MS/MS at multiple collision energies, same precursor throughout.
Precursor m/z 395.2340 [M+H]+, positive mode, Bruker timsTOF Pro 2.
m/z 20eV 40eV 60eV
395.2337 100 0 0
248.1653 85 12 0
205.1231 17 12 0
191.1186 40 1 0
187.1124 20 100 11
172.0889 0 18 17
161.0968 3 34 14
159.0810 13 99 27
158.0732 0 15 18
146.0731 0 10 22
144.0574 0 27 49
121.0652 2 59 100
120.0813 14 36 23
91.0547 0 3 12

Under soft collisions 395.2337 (C24H31N2O3+) leads; under hard collisions 121.0652 (C8H9O+) leads.
Q: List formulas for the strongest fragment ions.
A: 248.1653 C15H22NO2+, 205.1231 C13H17O2+, 191.1186 C11H15N2O+, 187.1124 C13H15O+, 172.0889 C12H12O+, 161.0968 C11H13O+, 159.0810 C11H11O+, 158.0732 C11H10O+
Q: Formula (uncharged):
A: C24H30N2O3
Q: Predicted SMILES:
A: COc1ccc(C2(CNC(C)C(=O)N3CCc4ccccc43)CCOCC2)cc1
Q: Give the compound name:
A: 1-(2,3-dihydro-1H-indol-1-yl)-2-({[4-(4-methoxyphenyl)oxan-4-yl]methyl}amino)propan-1-one
